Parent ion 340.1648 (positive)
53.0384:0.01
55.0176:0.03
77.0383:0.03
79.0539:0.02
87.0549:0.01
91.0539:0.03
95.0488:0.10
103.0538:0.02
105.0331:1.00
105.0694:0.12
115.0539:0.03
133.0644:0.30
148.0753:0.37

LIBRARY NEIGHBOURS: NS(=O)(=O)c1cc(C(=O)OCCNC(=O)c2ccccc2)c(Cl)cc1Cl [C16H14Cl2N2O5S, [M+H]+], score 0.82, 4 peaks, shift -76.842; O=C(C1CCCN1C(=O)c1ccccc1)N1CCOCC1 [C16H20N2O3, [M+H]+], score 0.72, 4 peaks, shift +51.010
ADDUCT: [M+H]+
NEUTRAL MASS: 339.1583
FORMULA: C19H21N3O3
PRECURSOR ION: C19H22N3O3+
FRAGMENTS: 148.0753 C9H10NO+; 133.0644 C9H9O+; 105.0331 C7H5O+
SMILES: O=C(NCCNC(=O)c1ccccc1)NC1c2ccccc2CC1O
INSTRUMENT: Orbitrap ID-X
COLLISION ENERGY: 60% (normalized)
